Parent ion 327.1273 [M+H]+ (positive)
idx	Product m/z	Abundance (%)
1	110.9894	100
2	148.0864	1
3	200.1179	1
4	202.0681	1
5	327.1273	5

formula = C17H18N4OS
precursor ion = C17H19N4OS+
smiles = CCn1c(C2CCN(C(=O)c3ccsc3)C2)nc2cccnc21
name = 3-{3-ETHYL-3H-IMIDAZO[4,5-B]PYRIDIN-2-YL}-1-(THIOPHENE-3-CARBONYL)PYRROLIDINE
instrument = Orbitrap ID-X
collision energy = NCE 45
